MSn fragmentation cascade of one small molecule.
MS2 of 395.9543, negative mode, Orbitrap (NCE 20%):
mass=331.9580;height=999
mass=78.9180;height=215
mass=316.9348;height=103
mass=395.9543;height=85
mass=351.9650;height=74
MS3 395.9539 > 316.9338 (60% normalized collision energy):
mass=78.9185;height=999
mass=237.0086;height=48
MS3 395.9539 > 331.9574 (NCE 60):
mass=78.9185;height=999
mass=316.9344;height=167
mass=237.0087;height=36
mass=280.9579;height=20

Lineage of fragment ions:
C15H9BrClFN3O2- -(C2H4FO2)-> C13H5BrClN3-
C15H9BrClFN3O2- -(CHFO2)-> C14H8BrClN3-
Determine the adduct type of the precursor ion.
[M-H]-
Deduce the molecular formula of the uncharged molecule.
C15H10BrClFN3O2
Structure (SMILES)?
Cn1cnc2c(F)c(Nc3ccc(Br)cc3Cl)c(C(=O)O)cc21
